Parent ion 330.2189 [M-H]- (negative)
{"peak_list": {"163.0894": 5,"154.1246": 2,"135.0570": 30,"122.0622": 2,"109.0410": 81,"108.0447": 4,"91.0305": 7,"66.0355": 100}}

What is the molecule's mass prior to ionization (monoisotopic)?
331.2260
Anyone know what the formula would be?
C19H29N3O2
What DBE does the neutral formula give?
7
Structure, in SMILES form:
CC(C)(C(=O)N1CCC(NC(=O)c2ccc[nH]2)CC1)C1CCCC1
MS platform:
Bruker timsTOF Pro 2
Energy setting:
60 eV
Collision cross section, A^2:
194.0
